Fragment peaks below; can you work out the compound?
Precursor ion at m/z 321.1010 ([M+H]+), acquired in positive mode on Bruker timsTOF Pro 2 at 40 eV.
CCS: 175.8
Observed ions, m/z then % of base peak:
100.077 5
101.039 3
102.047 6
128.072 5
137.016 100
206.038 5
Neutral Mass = 320.0928
Precursor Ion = C16H18ClN2O3+
Fragments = 206.038 C11H9ClNO+; 128.072 C6H10NO2+; 100.077 C5H10NO+
Formula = C16H17ClN2O3
Rdbe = 9
Groups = carboxylic acid; tertiary amine; benzene ring; pyrrolidine; aryl chloride
Smiles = Cc1nc(CN2CCCC2C(=O)O)oc1-c1ccc(Cl)cc1
Name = 1-{[5-(4-chlorophenyl)-4-methyl-1,3-oxazol-2-yl]methyl}pyrrolidine-2-carboxylic acid
